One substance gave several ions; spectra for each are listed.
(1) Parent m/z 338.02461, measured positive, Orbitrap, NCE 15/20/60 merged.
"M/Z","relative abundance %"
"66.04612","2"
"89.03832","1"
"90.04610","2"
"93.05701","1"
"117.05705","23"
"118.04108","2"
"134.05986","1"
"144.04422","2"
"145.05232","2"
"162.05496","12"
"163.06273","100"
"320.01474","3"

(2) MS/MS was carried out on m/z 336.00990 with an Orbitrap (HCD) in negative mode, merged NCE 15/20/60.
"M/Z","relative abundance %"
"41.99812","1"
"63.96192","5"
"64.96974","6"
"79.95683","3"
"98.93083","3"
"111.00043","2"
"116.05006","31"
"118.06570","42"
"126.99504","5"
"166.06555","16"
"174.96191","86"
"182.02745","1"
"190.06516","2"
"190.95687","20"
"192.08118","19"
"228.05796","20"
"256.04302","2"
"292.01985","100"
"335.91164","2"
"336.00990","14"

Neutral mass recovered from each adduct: 337.0173 from 338.02461 as [M+H]+; 337.0172 from 336.00990 as [M-H]-.
State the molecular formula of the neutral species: C15H12ClNO4S
For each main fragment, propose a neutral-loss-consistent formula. from the [M-H]- precursor, 292.01985 C14H11ClNO2S-, 174.96191 C6H4ClO2S-, 118.06570 C8H8N-, 116.05006 C8H6N-, 64.96974 HO2S-
Top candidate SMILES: O=C(O)c1cccc2c1N(S(=O)(=O)c1ccccc1Cl)CC2
